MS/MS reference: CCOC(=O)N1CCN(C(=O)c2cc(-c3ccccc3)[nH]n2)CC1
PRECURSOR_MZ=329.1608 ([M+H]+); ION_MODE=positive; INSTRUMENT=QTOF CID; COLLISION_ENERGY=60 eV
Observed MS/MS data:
77.0390 -- 8 [C6H5+], 89.0389 -- 18, 91.0545 -- 4, 115.0547 -- 49, 116.0500 -- 100, 143.0612 -- 4 [C9H7N2+], 171.0562 -- 66 [C10H7N2O+]
